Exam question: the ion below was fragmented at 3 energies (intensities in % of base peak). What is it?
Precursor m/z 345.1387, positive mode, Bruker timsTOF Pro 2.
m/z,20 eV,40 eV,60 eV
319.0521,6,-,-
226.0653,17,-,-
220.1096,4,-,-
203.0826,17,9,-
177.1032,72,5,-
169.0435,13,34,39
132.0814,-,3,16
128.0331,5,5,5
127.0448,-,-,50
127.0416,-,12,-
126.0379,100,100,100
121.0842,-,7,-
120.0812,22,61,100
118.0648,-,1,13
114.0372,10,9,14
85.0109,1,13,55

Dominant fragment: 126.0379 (C6H8NS+) at low energy, 120.0812 (C8H10N+) at high energy.
Q: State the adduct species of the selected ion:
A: [M+H]+
Q: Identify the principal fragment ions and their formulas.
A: 203.0826 C11H11N2O2+; 177.1032 C10H13N2O+; 169.0435 C7H9N2OS+; 132.0814 C9H10N+; 127.0448 C6H9NS+; 126.0379 C6H8NS+; 120.0812 C8H10N+; 118.0648 C8H8N+
Q: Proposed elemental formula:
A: C17H20N4O2S
Q: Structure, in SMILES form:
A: c1(C)nc(C)sc1CNC(=O)NCC(=O)N1CCc2ccccc21
